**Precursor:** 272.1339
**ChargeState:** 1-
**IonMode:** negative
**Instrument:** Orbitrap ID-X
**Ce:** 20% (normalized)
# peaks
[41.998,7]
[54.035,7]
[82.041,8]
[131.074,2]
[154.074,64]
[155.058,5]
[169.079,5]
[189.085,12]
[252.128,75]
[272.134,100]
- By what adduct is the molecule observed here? [M-H]-
- Neutral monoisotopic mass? 273.1401
- Which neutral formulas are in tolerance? C8H18F3N5O2 (-0.3 ppm), C9H22F2N3O2P (-2.2 ppm), C11H17F2N5O (+3.9 ppm), C13H23NO3S (+4.8 ppm); 7 CHNOPSFCl formulas within 5 ppm
- Deduce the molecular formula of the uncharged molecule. C11H17F2N5O
- Which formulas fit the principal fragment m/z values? 252.128 C11H15FN5O-; 189.085 C8H11F2N2O-; 154.074 C5H8N5O-
- So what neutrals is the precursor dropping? FH (hydrogen fluoride) to 252.128
- Rings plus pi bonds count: 5
- Which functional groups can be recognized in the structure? urea
- Best-matching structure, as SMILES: Cn1nncc1CNC(=O)NC1CCC(F)(F)CC1
